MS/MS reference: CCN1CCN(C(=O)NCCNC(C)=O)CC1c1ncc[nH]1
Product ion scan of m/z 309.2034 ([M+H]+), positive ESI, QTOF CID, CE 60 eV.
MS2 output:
strong (>30%): 87.055 [C3H7N2O+] 84.068 [C4H8N2+] 84.081 [C5H10N+] 111.092 [C6H11N2+] 113.108 [C6H13N2+] 83.060 [C4H7N2+]
medium (5-30%): 96.069 [C5H8N2+] 97.076 [C5H9N2+] 99.092 [C5H11N2+] 69.045 [C3H5N2+] 86.060 [C4H8NO+]
weak (<5%): 95.061 [C5H7N2+] 93.045 [C5H5N2+] 68.050 [C4H6N+] 82.052 [C4H6N2+]
CCS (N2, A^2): 169.7
